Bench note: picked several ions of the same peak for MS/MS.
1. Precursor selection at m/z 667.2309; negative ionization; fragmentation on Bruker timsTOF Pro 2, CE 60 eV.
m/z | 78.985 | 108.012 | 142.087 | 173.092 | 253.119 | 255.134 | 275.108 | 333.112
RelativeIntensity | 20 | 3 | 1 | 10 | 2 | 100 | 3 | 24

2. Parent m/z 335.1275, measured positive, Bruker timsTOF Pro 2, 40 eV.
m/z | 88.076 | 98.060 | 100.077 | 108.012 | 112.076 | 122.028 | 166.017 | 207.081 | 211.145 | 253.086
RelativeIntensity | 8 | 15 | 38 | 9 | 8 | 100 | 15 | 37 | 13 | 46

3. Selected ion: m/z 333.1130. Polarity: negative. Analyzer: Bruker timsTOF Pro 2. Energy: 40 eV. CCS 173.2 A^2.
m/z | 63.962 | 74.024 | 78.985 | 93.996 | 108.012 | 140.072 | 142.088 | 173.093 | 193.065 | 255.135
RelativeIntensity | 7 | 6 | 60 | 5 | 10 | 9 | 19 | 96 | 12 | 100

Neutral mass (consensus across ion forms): 334.1191 from 667.2309 as [2M-H]-, 334.1202 from 335.1275 as [M+H]+, 334.1203 from 333.1130 as [M-H]-
Neutral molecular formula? C13H22N2O6S. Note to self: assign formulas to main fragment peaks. from the [M+H]+ precursor, 253.086 C8H17N2O5S+; 207.081 C7H15N2O3S+; 122.028 C3H8NO2S+; 100.077 C5H10NO+; 98.060 C5H8NO+. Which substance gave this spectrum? 2-(N-{[4-(2-cyclopropylacetyl)morpholin-2-yl]methyl}methanesulfonamido)acetic acid. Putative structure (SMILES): CS(=O)(=O)N(CC(=O)O)CC1CN(C(=O)CC2CC2)CCO1.
